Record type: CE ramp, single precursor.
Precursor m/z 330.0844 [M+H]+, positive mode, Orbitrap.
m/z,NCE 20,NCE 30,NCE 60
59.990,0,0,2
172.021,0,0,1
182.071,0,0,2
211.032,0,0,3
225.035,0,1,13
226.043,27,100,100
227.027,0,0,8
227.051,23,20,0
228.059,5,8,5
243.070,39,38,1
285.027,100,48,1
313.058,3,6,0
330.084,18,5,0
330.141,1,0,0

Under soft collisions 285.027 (C13H9N4S2+) leads; under hard collisions 226.043 (C12H8N3S+) leads.
{"fragments": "285.027 C13H9N4S2+; 243.070 C12H11N4S+; 227.051 C12H9N3S+; 226.043 C12H8N3S+; 225.035 C12H7N3S+", "formula": "C15H15N5S2", "smiles": "CCNC(=S)NNc1ncnc2scc(-c3ccccc3)c12"}
